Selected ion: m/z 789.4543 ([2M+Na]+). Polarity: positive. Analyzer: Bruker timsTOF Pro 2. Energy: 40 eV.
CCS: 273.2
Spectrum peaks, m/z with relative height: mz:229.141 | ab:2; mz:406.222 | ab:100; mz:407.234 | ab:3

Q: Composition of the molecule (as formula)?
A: C21H29N5O2
Q: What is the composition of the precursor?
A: C42H58N10NaO4+
